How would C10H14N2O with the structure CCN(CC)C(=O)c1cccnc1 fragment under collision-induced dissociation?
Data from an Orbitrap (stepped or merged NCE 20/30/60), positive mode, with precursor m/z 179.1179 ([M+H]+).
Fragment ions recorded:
* 44.013:6
* 44.049:3 (C2H6N+)
* 53.038:11 (C4H5+)
* 72.044:8 (C3H6NO+)
* 72.080:28 (C4H10N+)
* 78.034:2 (C5H4N+)
* 80.049:41 (C5H6N+)
* 96.044:5
* 101.003:5
* 108.044:96 (C6H6NO+)
* 179.118:100 (C10H15N2O+)
